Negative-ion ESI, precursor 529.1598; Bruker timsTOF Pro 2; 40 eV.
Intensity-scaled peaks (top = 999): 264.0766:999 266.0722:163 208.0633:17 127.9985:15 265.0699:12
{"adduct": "[2M-H]-", "neutral_mass": "265.0843", "formula": "C10H12ClN7", "precursor_ion": "C20H23Cl2N14-", "fragments": "264.0766 C10H11ClN7-"}
